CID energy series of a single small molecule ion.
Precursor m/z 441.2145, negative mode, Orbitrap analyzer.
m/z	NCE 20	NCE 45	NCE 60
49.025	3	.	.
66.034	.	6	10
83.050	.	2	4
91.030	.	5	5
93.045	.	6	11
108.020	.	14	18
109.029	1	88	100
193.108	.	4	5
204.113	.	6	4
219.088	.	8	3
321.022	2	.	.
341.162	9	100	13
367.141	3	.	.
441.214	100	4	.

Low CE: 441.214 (C23H29N4O5-) most intense. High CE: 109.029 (C6H5O2-) most intense.
- How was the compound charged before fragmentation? [M-H]-
- What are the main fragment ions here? 341.162 C18H21N4O3-, 109.029 C6H5O2-, 108.020 C4H2N3O-
- Which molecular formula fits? C23H30N4O5
- Output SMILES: C1CCN(C(=O)OC(C)(C)C)CC1C(=O)Nc1cnn(CC2COc3ccccc3O2)c1
